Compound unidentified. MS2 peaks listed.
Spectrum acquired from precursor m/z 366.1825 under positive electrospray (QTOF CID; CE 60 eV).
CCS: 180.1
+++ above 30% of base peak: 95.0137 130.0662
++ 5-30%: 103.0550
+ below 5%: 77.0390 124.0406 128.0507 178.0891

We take [M+H]+, so the intact neutral weighs 366.1825 - 1.0073 = 365.1752 Da.
Candidates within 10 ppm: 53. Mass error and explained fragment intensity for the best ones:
C18H24FN3O4 +0.4 ppm, 100%
C19H28NO4P -1.0 ppm, 100%
C20H28ClNO3 -1.5 ppm, 100%
C14H23N9OS +1.6 ppm, 100%
C21H23N3O3 +3.5 ppm, 100%
Equal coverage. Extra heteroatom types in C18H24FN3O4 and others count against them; C21H23N3O3 stands (+3.5 ppm, RDBE 12).
Assigned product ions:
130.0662 C9H8N+, loss of C12H16N2O3; indolylmethyl (quinolinium)
95.0137 C5H3O2+, loss of C16H21N3O
Interpreted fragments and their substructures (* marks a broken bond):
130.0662 *Cc1c[nH]c2ccccc12
95.0137 *C(=O)c1ccco1
Conclusion: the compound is O=C(CCc1c[nH]c2ccccc12)NC1CCN(C(=O)c2ccco2)CC1, formula C21H23N3O3.
